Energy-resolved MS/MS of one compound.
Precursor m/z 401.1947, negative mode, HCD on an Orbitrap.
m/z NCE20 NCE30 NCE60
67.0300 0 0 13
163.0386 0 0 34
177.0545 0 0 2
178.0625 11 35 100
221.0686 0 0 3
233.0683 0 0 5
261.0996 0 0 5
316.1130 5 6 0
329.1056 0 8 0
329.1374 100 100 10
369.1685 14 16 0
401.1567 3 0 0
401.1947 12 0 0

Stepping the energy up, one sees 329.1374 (C15H17N6O3-) lose its lead to 178.0625 (C8H8N3O2-).
1. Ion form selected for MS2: [M-H]-
2. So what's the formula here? C19H26N6O4
3. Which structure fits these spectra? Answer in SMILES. COCCCn1c(C(=O)NCCCn2ccnc2)cc2c(=O)n(C)c(=O)n(C)c21
